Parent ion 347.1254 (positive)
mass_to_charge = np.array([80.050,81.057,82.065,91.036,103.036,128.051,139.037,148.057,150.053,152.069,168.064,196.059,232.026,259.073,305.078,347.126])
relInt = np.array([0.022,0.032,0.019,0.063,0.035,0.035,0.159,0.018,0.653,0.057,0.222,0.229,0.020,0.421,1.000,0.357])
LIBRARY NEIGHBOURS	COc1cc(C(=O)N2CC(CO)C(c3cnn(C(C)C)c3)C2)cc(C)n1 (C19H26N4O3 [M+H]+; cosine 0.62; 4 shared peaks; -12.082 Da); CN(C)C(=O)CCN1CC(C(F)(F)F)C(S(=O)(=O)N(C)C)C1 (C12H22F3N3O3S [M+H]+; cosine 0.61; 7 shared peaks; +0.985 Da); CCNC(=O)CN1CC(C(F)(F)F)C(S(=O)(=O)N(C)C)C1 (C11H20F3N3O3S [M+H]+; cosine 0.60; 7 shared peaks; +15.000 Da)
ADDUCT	[M+H]+
FORMULA	C12H21F3N2O4S
GROUPS	ester; tertiary amine; sulfonamide; pyrrolidine; trifluoromethyl
SMILES	CC(C)OC(=O)CN1CC(C(F)(F)F)C(S(=O)(=O)N(C)C)C1
INSTRUMENT	Bruker timsTOF Pro 2
COLLISION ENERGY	20/40/60 eV combined
CCS	173.0
